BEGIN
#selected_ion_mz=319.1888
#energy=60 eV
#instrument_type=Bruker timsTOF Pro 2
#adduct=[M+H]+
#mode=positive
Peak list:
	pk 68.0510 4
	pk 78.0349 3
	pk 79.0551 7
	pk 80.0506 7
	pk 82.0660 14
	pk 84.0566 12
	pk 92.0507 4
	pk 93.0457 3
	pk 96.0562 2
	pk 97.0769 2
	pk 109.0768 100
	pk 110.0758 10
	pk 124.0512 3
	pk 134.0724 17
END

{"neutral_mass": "318.1804", "candidate_formulas": "C20H27FS (-0.7 ppm), C15H22N6O2 (+3.5 ppm), C10H23ClN10 (+6.1 ppm), C20H22N4 (-9.2 ppm); 24 CHNOPSFCl formulas within 10 ppm", "formula": "C15H22N6O2", "fragments": "134.0724 C7H8N3+, 109.0768 C6H9N2+, 92.0507 C6H6N+, 84.0566 C3H6N3+, 82.0660 C5H8N+, 80.0506 C5H6N+, 68.0510 C4H6N+", "groups": "amide, methoxy, pyrrolidine, pyrazole", "smiles": "COC1CC(c2nc(C)n[nH]2)N(C(=O)Cn2nc(C)cc2C)C1"}
